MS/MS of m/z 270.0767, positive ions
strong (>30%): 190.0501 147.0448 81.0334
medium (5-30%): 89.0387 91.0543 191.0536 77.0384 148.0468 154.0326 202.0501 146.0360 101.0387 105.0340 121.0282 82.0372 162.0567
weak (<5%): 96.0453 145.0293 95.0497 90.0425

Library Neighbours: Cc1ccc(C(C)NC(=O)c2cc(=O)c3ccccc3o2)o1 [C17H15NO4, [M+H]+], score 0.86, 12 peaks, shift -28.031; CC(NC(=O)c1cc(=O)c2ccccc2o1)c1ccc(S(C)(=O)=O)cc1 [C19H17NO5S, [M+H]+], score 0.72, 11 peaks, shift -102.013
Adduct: [M+H]+
Neutral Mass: 269.0688
Formula: C15H11NO4
Precursor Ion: C15H12NO4+
Fragments: 202.0501 C11H8NO3+; 190.0501 C10H8NO3+; 162.0567 C9H8NO2+; 147.0448 C9H7O2+; 146.0360 C9H6O2+; 101.0387 C8H5+; 81.0334 C5H5O+; 77.0384 C6H5+
Smiles: c1(=O)cc(C(=O)NCc2ccco2)oc2ccccc12
Instrument: Bruker timsTOF Pro 2
Collision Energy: 40 eV
Ccs: 162.4
